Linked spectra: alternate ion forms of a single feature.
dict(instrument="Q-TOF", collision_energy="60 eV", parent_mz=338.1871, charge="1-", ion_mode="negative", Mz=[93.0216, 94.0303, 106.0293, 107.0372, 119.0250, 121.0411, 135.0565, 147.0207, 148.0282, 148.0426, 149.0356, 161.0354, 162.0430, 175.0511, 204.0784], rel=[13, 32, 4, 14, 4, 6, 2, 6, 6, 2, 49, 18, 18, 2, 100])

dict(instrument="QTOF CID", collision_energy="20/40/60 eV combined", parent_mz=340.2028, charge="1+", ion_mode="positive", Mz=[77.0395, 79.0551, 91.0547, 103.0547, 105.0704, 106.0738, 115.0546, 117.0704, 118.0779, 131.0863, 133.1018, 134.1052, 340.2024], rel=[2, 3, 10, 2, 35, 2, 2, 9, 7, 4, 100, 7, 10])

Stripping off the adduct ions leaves 339.1944 from 338.1871 as [M-H]-, 339.1955 from 340.2028 as [M+H]+.
formula: C20H25N3O2
fragments: from the [M+H]+ precursor, 133.1018 C10H13+; 118.0779 C9H10+; 117.0704 C9H9+; 105.0704 C8H9+; 91.0547 C7H7+
smiles: C1CN(C(=O)c2cc[nH]c(=O)c2)CCN1Cc1ccc(C(C)C)cc1
